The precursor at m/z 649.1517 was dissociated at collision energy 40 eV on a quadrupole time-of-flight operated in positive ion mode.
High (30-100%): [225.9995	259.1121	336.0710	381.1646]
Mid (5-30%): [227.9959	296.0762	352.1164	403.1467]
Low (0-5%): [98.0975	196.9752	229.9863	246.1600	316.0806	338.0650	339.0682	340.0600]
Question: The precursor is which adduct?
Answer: [2M+Na]+
Question: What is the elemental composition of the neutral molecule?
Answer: C14H19NO3S2
Question: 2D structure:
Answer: CC(C)C(C)(O)CNS(=O)(=O)c1cc2ccccc2s1
Question: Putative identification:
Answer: N-(2-hydroxy-2,3-dimethylbutyl)-1-benzothiophene-2-sulfonamide
